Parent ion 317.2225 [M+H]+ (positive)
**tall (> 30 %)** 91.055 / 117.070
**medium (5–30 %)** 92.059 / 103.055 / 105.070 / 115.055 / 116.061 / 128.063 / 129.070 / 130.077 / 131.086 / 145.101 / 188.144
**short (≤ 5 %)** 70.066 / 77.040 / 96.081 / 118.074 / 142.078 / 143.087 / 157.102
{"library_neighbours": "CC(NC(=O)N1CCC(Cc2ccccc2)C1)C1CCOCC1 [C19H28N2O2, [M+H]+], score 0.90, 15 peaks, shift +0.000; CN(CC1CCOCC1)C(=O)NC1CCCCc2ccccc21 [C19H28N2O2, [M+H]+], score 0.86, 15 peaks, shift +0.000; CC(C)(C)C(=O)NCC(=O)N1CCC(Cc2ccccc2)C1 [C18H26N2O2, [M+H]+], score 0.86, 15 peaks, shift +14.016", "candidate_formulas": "C19H28N2O2 (+0.5 ppm), C12H28N8S (-1.7 ppm), C16H29FN2O3 (-3.2 ppm), C12H25FN8O (+5.3 ppm), C17H27F3N2 (+8.2 ppm); 11 CHNOPSFCl formulas within 10 ppm", "formula": "C19H28N2O2", "precursor_ion": "C19H29N2O2+", "fragments": "131.086 C10H11+; 130.077 C10H10+; 129.070 C10H9+; 117.070 C9H9+; 115.055 C9H7+; 105.070 C8H9+; 103.055 C8H7+; 91.055 C7H7+", "diagnostic_ions": "91.055 = benzyl/tropylium", "rdbe": "7", "groups": "amide, tertiary amine, benzene ring, morpholine", "smiles": "O=C(CCN1CCCC(c2ccccc2)CC1)N1CCOCC1", "instrument": "Bruker timsTOF Pro 2", "collision_energy": "60 eV", "ccs": "182.4"}
